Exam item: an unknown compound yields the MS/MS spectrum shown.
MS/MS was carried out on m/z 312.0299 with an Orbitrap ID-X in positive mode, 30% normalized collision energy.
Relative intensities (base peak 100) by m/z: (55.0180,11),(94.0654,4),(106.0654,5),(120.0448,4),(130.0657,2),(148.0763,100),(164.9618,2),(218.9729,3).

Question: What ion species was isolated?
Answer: [M+H]+
Question: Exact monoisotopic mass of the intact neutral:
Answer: 311.0221
Question: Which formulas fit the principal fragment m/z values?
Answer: 148.0763 C9H10NO+, 106.0654 C7H8N+, 55.0180 C3H3O+
Question: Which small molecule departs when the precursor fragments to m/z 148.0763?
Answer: C3H4N2S3
Question: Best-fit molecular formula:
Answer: C12H13N3OS3
Question: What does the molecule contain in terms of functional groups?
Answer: amide, thioether, benzene ring
Question: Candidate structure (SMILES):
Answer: CSc1nsc(SCCC(=O)Nc2ccccc2)n1
Question: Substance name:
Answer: 3-{[3-(methylsulfanyl)-1,2,4-thiadiazol-5-yl]sulfanyl}-N-phenylpropanamide
